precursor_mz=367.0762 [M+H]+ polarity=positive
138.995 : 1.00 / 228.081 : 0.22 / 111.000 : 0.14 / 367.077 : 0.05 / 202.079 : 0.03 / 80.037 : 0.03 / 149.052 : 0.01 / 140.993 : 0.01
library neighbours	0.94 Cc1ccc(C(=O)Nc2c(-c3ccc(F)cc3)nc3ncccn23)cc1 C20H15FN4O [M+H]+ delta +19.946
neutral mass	366.0684
candidate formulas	C19H12ClFN4O (+1.5 ppm), C19H11F5O2 (+2.7 ppm), C17H16FO6P (+5.7 ppm); 159 CHNOPSFCl formulas within 10 ppm
formula	C19H12ClFN4O
precursor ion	C19H13ClFN4O+
groups	amide, benzene ring, imidazole, pyrimidine, aryl fluoride, aryl chloride
smiles	O=C(Nc1c(-c2ccc(F)cc2)nc2ncccn12)c1ccc(Cl)cc1
instrument	Bruker timsTOF Pro 2
collision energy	40 eV
ccs	186.6
